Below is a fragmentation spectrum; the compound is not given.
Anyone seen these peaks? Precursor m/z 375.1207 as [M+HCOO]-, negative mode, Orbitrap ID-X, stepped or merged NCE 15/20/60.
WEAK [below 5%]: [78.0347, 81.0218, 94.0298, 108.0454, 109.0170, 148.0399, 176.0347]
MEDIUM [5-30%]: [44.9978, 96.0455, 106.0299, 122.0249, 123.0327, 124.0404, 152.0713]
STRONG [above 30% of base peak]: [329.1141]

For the [M+HCOO]- case the neutral comes to 375.1207 - 44.9982 = 330.1225 Da.
Taking C17H18N2O5 from the 30 candidates at 5 ppm (+2.8 ppm error, RDBE 10).
Formulas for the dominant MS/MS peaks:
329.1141 C17H17N2O5-, loss of formic acid from the adduct (CH2O2)
152.0713 C8H10NO2-, loss of C10H9NO5
123.0327 C6H5NO2-, loss of C12H14NO5
122.0249 C6H4NO2-, loss of C12H15NO5
96.0455 C5H6NO-, loss of C13H13NO6
Our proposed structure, C(NC(=O)c1cc(=O)c(OCC)cn1C)c1ccc2c(c1)OCO2, matches the formula C17H18N2O5.
